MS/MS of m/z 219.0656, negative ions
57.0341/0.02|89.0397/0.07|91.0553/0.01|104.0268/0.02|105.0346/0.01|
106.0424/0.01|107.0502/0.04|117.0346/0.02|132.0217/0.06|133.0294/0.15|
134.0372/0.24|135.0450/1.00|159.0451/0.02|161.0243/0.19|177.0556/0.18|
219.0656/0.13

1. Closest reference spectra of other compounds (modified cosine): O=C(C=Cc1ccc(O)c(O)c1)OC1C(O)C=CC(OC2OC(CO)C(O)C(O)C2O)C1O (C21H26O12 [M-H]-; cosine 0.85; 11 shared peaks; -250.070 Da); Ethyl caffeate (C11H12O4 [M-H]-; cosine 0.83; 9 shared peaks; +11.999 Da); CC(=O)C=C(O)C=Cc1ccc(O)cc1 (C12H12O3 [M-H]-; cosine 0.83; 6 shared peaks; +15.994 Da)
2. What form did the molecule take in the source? [M-H]-
3. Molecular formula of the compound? C12H12O4
4. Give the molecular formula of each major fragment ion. 177.0556 C10H9O3-; 135.0450 C8H7O2-; 134.0372 C8H6O2-; 133.0294 C8H5O2-; 107.0502 C7H7O-; 89.0397 C7H5-
5. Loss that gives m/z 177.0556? C2H2O
6. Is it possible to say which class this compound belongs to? Benzenoids / Phenols
7. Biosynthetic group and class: Shikimates and Phenylpropanoids; Diarylheptanoids; Linear diarylheptanoids
8. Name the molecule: hispolon
9. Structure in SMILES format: CC(=O)C=C(O)C=Cc1ccc(O)c(O)c1
10. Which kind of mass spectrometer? Orbitrap ID-X, MSn scans merged into one pseudo-MS2
11. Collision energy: stepped or merged NCE 20/30/40/60
